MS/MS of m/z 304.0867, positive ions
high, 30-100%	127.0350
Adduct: [M+H]+
Candidate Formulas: C13H10F5N3 (-0.2 ppm), C8H16F3N5S2 (-1.6 ppm), C11H20Cl2FNO3 (-3.3 ppm), C8H14ClN9S (+4.2 ppm); 25 CHNOPSFCl formulas within 5 ppm
Formula: C13H10F5N3
Name: N-[(2,6-difluorophenyl)methyl]-2-methyl-6-(trifluoromethyl)pyrimidin-4-amine
Smiles: Cc1nc(NCc2c(F)cccc2F)cc(C(F)(F)F)n1
Instrument: Orbitrap ID-X
Collision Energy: NCE 60
